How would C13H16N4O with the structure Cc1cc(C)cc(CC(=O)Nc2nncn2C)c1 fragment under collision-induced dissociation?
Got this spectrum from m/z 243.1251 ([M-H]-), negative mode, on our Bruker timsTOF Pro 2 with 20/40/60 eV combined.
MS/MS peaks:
243.126,1.00 C13H15N4O-
187.088,0.03
145.066,0.66 C10H9O-
123.031,0.02 C4H3N4O-
119.086,0.52 C9H11-
97.052,0.45 C3H5N4-
CCS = 164.3
